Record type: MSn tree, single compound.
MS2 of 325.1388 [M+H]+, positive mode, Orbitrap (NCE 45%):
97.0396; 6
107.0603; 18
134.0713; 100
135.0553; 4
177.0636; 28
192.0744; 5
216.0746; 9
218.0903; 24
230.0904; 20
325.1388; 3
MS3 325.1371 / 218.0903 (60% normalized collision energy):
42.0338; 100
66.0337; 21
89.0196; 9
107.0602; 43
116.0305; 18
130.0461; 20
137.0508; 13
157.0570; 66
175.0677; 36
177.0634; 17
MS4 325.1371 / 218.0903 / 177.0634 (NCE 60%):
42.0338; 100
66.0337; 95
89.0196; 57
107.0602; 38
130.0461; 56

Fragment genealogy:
C14H16F3N6+, minus C5H5N3 gives C9H11F3N3+, minus C2H3N gives C7H8F3N2+
formula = C14H15F3N6
smiles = Cc1nc(N(C)C2CN(c3cnccn3)C2)cc(C(F)(F)F)n1
